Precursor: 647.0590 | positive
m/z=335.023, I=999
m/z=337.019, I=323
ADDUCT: [2M+Na]+
FORMULA: C13H13ClN2O3S
INSTRUMENT: Bruker timsTOF Pro 2
COLLISION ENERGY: 20 eV
CCS: 254.7
